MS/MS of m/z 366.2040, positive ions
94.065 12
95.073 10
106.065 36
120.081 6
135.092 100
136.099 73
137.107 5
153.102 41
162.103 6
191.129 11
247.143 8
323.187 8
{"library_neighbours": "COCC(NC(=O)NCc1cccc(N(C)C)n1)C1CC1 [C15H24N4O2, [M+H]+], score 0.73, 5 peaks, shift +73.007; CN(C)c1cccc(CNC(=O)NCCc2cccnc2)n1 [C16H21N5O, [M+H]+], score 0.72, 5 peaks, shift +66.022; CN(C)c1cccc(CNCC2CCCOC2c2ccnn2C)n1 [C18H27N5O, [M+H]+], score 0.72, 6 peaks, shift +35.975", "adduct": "[M+H]+", "neutral_mass": "365.1964", "formula": "C19H23N7O", "smiles": "Cc1nnnn1C(Cc1ccccc1)C(=O)NCc1cccc(N(C)C)n1", "instrument": "Orbitrap ID-X", "collision_energy": "30% (normalized)"}
